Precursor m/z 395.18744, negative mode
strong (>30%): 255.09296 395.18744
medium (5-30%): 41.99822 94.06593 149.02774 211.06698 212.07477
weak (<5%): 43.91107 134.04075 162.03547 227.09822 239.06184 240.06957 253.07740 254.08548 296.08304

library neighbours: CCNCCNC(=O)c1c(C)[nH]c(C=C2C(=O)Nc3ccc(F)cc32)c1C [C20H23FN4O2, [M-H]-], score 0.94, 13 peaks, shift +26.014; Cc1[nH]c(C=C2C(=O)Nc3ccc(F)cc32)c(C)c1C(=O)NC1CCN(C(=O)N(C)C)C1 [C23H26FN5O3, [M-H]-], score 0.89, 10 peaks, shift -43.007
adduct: [M-H]-
formula: C22H25FN4O2
fragments: 211.06698 C13H8FN2-, 94.06593 C6H8N-, 41.99822 CNO-
diagnostic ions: 41.99822 = cyanate
rdbe: 12
name: Toceranib
smiles: Cc1[nH]c(C=C2C(=O)Nc3ccc(F)cc32)c(C)c1C(=O)NCCN1CCCC1
instrument: Orbitrap ID-X, MSn scans merged into one pseudo-MS2
collision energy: merged NCE 20/40/45/60
